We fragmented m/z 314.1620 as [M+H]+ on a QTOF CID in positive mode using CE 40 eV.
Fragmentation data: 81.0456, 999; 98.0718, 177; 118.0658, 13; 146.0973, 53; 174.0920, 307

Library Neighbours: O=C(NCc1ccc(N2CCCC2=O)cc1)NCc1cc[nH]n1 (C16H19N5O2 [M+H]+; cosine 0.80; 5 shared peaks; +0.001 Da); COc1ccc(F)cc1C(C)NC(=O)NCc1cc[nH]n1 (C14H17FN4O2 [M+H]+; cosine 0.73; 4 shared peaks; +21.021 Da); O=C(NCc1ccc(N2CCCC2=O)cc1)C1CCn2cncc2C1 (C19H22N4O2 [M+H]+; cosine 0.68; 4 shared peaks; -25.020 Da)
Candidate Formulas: C14H24N3O3P (-2.6 ppm), C16H19N5O2 (+2.7 ppm), C16H27NOS2 (+4.2 ppm); 27 CHNOPSFCl formulas within 10 ppm
Formula: C16H19N5O2
Fragments: 174.0920 C11H12NO+, 146.0973 C10H12N+, 98.0718 C4H8N3+, 81.0456 C4H5N2+
Groups: lactam, urea, benzene ring, pyrazole
Smiles: O=C(NCc1cccc(N2CCCC2=O)c1)NCc1cc[nH]n1
